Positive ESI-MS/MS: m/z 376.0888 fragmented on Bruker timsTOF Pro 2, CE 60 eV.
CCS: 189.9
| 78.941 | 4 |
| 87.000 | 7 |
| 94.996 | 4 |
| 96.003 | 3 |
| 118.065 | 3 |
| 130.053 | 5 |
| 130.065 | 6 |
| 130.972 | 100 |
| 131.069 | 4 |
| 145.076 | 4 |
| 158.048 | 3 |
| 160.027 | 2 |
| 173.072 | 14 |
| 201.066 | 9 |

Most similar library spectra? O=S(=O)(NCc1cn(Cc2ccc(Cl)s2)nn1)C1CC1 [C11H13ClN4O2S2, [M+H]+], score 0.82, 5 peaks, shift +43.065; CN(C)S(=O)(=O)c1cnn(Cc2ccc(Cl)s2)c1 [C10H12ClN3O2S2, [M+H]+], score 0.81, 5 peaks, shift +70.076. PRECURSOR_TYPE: [M+H]+. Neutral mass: 375.0808. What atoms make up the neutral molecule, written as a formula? C18H18ClN3O2S. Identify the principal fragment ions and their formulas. 201.066 C11H9N2O2+; 173.072 C10H9N2O+; 145.076 C9H9N2+; 130.972 C5H4ClS+; 130.053 C8H6N2+. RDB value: 11. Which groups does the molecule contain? amide, benzene ring, thiophene, imidazole, aryl chloride. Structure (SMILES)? C(C)N(Cc1ccc(Cl)s1)C(=O)c1ccc2[nH]c(=O)n(C3CC3)c2c1.
